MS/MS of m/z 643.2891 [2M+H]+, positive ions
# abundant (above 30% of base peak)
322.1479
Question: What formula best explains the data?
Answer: C15H17F2N5O
Question: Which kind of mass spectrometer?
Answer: Bruker timsTOF Pro 2
Question: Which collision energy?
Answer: 20 eV
Question: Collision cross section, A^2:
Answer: 256.8
